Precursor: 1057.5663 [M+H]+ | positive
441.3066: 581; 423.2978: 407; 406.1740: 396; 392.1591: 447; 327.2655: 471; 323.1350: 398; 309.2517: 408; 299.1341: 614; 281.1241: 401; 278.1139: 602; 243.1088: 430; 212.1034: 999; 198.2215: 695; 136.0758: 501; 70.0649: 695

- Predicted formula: C49H76N12O14
- Anything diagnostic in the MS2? 136.0758 = tyrosine immonium, 70.0649 = pyrrolinium (proline/pyrrolidine immonium)
- Based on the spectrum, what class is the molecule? Carboxylic acids and derivatives / Amino acids, peptides, and analogues
- Which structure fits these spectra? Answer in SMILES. CC(C)CCCCCCCCCC1CC(=O)NC(CC(N)=O)C(=O)NC(Cc2ccc(O)cc2)C(=O)NC(CC(N)=O)C(=O)NC(CCC(N)=O)C(=O)N2CCCC2C(=O)NC(CC(N)=O)C(=O)NC(CO)C(=O)N1
- Name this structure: Iturin A4
- Which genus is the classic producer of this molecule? Bacillus
- MS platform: Orbitrap ID-X
- Energy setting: 30% (normalized)
